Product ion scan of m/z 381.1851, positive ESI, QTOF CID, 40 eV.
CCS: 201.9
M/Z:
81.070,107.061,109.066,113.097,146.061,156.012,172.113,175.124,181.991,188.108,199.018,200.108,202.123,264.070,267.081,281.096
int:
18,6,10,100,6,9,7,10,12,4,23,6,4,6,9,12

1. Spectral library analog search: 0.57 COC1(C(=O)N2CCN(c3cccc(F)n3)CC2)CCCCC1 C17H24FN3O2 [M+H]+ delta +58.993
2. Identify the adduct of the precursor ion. [M+H]+
3. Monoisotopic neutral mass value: 380.1770
4. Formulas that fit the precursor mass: C14H23F3N6O3 (-1.4 ppm), C19H28N2O4S (+2.2 ppm), C24H28O2S (-8.4 ppm); 78 CHNOPSFCl formulas within 10 ppm
5. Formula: C19H28N2O4S
6. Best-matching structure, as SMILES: COC1(C(=O)Nc2ccc(S(=O)(=O)NC3CCCC3)cc2)CCCCC1
